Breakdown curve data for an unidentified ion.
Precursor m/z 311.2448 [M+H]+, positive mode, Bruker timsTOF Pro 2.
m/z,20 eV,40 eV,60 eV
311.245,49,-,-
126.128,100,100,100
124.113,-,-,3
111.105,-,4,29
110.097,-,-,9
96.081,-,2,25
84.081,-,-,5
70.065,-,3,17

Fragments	126.128 C8H16N+; 111.105 C7H13N+; 96.081 C6H10N+; 70.065 C4H8N+
Formula	C16H30N4O2
Smiles	CCNC(=O)N1CCN(C(=O)C(C(C)C)N2CCCC2)CC1
